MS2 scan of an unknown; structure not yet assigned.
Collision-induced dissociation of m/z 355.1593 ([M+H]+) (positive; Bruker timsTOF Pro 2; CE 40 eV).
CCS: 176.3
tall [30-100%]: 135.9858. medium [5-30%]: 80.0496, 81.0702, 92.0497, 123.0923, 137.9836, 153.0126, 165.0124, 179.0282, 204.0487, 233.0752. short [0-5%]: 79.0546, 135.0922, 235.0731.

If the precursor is [M+H]+, then M = 355.1593 - 1.0073 = 354.1520 Da.
Of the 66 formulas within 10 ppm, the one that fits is C19H22N4OS (+1.7 ppm, RDBE 11).
Product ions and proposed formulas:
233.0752 C12H13N2OS+, loss of C7H10N2
204.0487 C11H10NOS+, loss of C8H13N3
165.0124 C7H5N2OS+, loss of C12H18N2
153.0126 C6H5N2OS+, loss of C13H18N2
135.9858 C6H2NOS+, loss of C13H21N3
123.0923 C7H11N2+, loss of C12H12N2OS
92.0497 C6H6N+, loss of C13H17N3OS
81.0702 C6H9+, loss of C13H14N4OS
80.0496 C5H6N+, loss of C14H17N3OS
Proposed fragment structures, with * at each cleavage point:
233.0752 *C1CCCN(C(=O)c2sccc2C#N)CC1
204.0487 *c1ccsc1C(=O)N1CCCC(*)CC1
153.0126 *N(*)C(=O)c1sccc1C#N
135.9858 *C(=O)c1sccc1C#N
Output: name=2-(4-{methyl[(pyridin-2-yl)methyl]amino}azepane-1-carbonyl)thiophene-3-carbonitrile; formula=C19H22N4OS; smiles=CN(Cc1ccccn1)C1CCCN(C(=O)c2sccc2C#N)CC1
